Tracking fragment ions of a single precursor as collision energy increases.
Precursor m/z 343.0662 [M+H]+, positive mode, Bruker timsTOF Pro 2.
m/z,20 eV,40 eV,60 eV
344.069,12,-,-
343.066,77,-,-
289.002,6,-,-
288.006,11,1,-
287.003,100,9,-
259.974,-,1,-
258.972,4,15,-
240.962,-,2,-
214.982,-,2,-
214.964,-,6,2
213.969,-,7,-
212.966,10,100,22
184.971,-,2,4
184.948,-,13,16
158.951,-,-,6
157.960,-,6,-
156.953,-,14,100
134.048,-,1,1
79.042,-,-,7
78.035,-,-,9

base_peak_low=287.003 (C10H12BrN2O3+); base_peak_high=156.953 (C5H4BrN+)
fragments	287.003 C10H12BrN2O3+; 258.972 C8H8BrN2O3+; 212.966 C7H6BrN2O+; 184.948 C6H4BrNO+; 156.953 C5H4BrN+
formula	C14H19BrN2O3
smiles	CCOC(=O)CN(C(=O)c1ccncc1Br)C(C)(C)C
name	ethyl 2-[1-(3-bromopyridin-4-yl)-N-tert-butylformamido]acetate
